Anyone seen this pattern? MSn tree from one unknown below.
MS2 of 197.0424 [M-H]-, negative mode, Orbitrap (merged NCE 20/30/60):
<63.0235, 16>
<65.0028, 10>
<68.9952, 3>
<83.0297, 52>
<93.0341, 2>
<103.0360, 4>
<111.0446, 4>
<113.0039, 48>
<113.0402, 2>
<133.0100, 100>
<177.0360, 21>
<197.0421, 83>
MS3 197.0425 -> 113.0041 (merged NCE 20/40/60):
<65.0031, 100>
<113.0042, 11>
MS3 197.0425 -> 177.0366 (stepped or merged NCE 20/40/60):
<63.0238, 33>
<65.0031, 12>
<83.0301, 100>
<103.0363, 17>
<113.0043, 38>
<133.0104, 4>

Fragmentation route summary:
C7H8F3O3- -(C2H6F2O)-> C5H2FO2-
C7H8F3O3- -(FH)-> C7H7F2O3-
{"formula": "C7H9F3O3", "smiles": "CC1OCC(C(F)(F)F)C1C(=O)O"}
